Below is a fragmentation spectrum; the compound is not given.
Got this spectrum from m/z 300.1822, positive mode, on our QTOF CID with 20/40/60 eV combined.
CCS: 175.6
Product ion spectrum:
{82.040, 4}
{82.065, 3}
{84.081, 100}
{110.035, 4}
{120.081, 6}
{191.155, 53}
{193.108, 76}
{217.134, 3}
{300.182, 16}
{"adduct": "[M+H]+", "formula": "C16H21N5O", "groups": "aniline nitrogen, urea, benzene ring, pyrrolidine, pyrazole", "smiles": "CN(CC1CCCN1C(=O)Nc1cn[nH]c1)c1ccccc1"}
